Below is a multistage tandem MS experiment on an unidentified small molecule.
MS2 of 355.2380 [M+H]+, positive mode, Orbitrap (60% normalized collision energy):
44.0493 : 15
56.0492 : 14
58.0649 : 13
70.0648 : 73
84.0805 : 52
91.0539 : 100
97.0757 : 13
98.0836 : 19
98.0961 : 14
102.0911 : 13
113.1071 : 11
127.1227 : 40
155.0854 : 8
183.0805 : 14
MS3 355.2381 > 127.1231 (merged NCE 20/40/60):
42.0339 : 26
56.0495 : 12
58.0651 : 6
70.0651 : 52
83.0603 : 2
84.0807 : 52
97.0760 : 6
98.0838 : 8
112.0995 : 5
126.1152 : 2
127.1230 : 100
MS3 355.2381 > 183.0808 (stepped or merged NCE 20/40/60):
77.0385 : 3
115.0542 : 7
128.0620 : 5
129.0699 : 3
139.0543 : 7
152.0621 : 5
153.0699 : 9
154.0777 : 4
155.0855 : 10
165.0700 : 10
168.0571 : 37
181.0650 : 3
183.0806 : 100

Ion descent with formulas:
C22H31N2O2+ -(C15H16O2)-> C7H15N2+
C22H31N2O2+ -(C9H20N2O)-> C13H11O+
{"formula": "C22H30N2O2", "smiles": "OCCCN1CCN(CCCOc2ccccc2-c2ccccc2)CC1"}
